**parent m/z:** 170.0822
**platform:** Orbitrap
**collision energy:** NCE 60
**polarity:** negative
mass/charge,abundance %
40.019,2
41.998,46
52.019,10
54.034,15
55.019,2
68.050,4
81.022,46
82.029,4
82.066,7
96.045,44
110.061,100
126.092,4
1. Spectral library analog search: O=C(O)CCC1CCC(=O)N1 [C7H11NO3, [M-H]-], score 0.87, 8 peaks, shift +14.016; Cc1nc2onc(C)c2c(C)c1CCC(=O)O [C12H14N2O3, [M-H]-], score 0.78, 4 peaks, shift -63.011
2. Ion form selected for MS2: [M-H]-
3. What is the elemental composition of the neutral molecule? C8H13NO3
4. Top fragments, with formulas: 110.061 C6H8NO-, 96.045 C5H6NO-, 81.022 C4H3NO-, 54.034 C3H4N-, 41.998 CNO-
5. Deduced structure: CC1(CCC(=O)O)CCC(=O)N1
